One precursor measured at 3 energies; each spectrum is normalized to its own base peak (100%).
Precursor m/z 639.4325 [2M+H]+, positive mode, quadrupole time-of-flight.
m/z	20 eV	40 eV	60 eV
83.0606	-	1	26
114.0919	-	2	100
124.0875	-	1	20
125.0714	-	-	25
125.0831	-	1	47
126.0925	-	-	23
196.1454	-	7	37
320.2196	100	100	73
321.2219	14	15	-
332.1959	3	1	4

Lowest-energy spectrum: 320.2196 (C15H26N7O+) on top. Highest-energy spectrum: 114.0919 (C6H12NO+) on top.
Annotated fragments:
320.2196 C15H26N7O+; 196.1454 C10H18N3O+; 126.0925 C7H12NO+; 125.0831 C5H9N4+; 125.0714 C6H9N2O+; 124.0875 C6H10N3+; 114.0919 C6H12NO+; 83.0606 C4H7N2+
What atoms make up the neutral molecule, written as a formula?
C15H25N7O
Top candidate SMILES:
CCN1CCOC(CNCc2cnnn2C)C1c1cncn1C
